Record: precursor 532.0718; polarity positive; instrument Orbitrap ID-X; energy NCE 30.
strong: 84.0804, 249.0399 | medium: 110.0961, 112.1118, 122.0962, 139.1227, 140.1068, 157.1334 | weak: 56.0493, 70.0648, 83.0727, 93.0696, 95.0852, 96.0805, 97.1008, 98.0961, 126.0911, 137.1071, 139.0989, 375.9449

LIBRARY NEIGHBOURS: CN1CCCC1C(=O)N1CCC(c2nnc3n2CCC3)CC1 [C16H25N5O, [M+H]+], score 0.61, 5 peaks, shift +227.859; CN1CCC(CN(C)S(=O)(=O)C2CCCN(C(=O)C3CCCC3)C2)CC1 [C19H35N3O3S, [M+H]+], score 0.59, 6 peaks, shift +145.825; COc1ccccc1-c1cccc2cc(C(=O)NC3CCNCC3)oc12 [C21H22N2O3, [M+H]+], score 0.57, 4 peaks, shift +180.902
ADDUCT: [M+H]+
FORMULA: C21H21F3IN3O2
DIAGNOSTIC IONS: 84.0804 = tetrahydropyridinium (piperidine type)
GROUPS: amide; alcohol; secondary amine; aniline nitrogen; benzene ring; piperidine; aryl fluoride
NAME: Cobimetinib
SMILES: O=C(c1ccc(F)c(F)c1Nc1ccc(I)cc1F)N1CC(O)(C2CCCCN2)C1
